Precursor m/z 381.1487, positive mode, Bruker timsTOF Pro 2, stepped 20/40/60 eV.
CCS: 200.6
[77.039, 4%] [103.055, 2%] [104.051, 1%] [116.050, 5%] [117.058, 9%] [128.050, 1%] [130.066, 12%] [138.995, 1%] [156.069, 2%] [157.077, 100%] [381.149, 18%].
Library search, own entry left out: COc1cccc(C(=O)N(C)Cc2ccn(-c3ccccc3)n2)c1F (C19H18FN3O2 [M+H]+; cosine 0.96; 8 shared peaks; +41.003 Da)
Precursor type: [M+H]+
Deduce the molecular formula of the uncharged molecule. C21H21ClN4O
Precursor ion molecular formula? C21H22ClN4O+
Exercise: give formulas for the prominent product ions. 157.077 C10H9N2+, 130.066 C9H8N+, 117.058 C8H7N+, 116.050 C8H6N+, 77.039 C6H5+
In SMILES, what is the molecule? O=C(c1ccc(Cl)cc1)N1CCN(Cc2ccn(-c3ccccc3)n2)CC1
